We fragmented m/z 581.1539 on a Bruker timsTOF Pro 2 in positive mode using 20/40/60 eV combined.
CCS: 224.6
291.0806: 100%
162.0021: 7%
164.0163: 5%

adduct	[2M+H]+
formula	C14H14N2O3S
precursor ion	C28H29N4O6S2+
fragments	164.0163 C8H6NOS+
smiles	OC(=O)C1CCCN(C(=O)c2cnc3ccsc3c2)C1
